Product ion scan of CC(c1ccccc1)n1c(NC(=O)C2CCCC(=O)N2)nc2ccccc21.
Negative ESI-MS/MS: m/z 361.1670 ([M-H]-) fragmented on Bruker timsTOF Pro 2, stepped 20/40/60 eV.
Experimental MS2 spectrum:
dominant (over 30%) | 132.0571; 158.0360; 361.1675
intermediate (5 to 30%) | 131.0487; 257.1051
minor (up to 5%) | 96.0457; 236.1198; 256.0954
Ion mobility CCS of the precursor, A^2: 193.0
